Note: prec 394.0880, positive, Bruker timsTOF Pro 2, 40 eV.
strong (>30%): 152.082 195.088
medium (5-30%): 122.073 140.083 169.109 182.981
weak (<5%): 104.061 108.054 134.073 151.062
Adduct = [M+H]+
Neutral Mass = 393.0800
Precursor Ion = C16H21BrN5O2+
Fragments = 195.088 C8H11N4O2+, 182.981 C8H8Br+, 169.109 C7H13N4O+, 152.082 C7H10N3O+, 151.062 C6H7N4O+, 140.083 C6H10N3O+, 122.073 C6H8N3+, 104.061 C8H8+
Formula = C16H20BrN5O2
Rdbe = 9
Groups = urea; benzene ring; aryl bromide
Smiles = Cc1cc(CNC(=O)NCc2nnc3n2CCOCC3)ccc1Br
Name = 1-[(4-bromo-3-methylphenyl)methyl]-3-({5H,6H,8H,9H-[1,2,4]triazolo[4,3-d][1,4]oxazepin-3-yl}methyl)urea
